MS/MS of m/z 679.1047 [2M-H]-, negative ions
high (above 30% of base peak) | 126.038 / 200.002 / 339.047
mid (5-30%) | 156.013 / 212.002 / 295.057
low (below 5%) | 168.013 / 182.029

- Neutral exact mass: 340.0551
- From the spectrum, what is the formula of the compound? C14H16N2O4S2
- Fragment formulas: 212.002 C8H6NO4S-, 200.002 C7H6NO4S-, 156.013 C6H6NO2S-, 126.038 C6H8NS-
- Note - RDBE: 8
- Compound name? 3-{[2-(5-ethyl-1,3-thiazol-2-yl)ethyl]sulfamoyl}benzoic acid
- 2D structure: CCc1cnc(CCNS(=O)(=O)c2cccc(C(=O)O)c2)s1
- Instrument: Bruker timsTOF Pro 2
- Collision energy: 40 eV
- Collision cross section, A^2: 239.5
